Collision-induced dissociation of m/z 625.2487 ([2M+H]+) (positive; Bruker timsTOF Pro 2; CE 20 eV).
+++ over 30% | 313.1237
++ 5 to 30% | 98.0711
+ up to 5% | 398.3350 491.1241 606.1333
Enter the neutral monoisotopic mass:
312.1198
Molecular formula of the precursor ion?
C28H31F6N8O2+
What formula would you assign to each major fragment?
98.0711 C4H8N3+
Determine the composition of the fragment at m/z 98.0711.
C4H8N3+
Proposed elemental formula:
C14H15F3N4O
Compute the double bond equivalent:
8
functional_groups:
urea, benzene ring, pyrazole, trifluoromethyl
Inferred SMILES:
c1(CNC(=O)NCc2cc[nH]n2)ccc(C(F)(F)F)cc1C
